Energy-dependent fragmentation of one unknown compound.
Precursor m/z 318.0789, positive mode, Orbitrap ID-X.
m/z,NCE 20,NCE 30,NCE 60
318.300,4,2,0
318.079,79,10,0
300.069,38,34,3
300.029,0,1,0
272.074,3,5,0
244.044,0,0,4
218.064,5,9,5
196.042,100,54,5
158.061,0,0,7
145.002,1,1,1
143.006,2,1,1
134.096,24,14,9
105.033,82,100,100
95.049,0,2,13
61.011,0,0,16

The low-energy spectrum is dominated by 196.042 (C9H10NO2S+), the high-energy spectrum by 105.033 (C7H5O+).
- Ion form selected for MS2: [M+H]+
- Peak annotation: 300.069 C16H14NO3S+, 196.042 C9H10NO2S+, 105.033 C7H5O+, 61.011 C2H5S+
- Anyone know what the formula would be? C16H15NO4S
- Please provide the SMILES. O=C(O)CC1CC(C(=O)c2ccccc2)=C2SCCN2C1=O
- State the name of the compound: (8-benzoyl-5-oxo-2,3,6,7-tetrahydro-5H-[1,3]thiazolo[3,2-a]pyridin-6-yl)acetic acid
